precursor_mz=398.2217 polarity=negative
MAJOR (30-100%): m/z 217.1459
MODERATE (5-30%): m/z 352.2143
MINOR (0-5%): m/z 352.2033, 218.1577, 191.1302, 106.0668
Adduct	[M+HCOO]-
Neutral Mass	353.2216
Candidate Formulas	C16H35NO5S (-0.3 ppm), C14H29F2N5O3 (-1.0 ppm), C12H29ClFN9 (+4.7 ppm), C18H37Cl2NO (-4.9 ppm), C20H27N5O (+5.5 ppm); 24 CHNOPSFCl formulas within 10 ppm
Formula	C20H27N5O
Neutral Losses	CH2O2 (formic acid from the adduct) to 352.2143
Rdbe	10
Smiles	CC(C(=O)N(C)c1ccccc1)N1CCC(c2n[nH]c(C3CC3)n2)CC1
Instrument	Bruker timsTOF Pro 2
Collision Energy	40 eV
Ccs	283.3
